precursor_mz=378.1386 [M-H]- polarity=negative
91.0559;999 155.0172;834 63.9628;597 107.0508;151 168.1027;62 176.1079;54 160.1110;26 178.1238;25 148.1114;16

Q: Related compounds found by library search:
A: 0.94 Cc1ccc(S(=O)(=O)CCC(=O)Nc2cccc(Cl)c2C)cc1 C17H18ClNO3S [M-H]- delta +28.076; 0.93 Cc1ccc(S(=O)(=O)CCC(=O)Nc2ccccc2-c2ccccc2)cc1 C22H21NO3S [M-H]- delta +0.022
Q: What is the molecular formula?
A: C19H25NO5S
Q: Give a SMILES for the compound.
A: Cc1ccc(S(=O)(=O)CCC(=O)N2C(C(=O)O)CC3CCCCC32)cc1
Q: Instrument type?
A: Bruker timsTOF Pro 2
Q: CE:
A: 60 eV
Q: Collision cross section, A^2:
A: 187.4
